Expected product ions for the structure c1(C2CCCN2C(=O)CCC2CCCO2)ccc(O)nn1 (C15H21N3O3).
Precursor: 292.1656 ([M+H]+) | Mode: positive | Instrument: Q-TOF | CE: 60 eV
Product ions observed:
- INTENSE (>30%): 85.029	134.048	147.056	149.072
- MODERATE (5-30%): 79.056	94.067	97.040	119.062
CCS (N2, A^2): 231.4
